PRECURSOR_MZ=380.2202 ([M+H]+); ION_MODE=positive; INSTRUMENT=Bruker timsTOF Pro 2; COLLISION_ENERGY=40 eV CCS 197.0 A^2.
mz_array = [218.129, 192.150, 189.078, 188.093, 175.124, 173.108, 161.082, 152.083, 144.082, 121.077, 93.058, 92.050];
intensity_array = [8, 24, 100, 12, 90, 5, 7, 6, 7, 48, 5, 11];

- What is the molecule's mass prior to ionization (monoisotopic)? 379.2121
- Proposed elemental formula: C20H25N7O
- Assign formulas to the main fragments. 192.150 C11H18N3+; 189.078 C9H9N4O+; 188.093 C9H10N5+; 175.124 C11H15N2+; 121.077 C7H9N2+
- Molecular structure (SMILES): Cc1cc(C)n2nc(CC(=O)NC3CCN(Cc4ccccn4)CC3)nc2n1
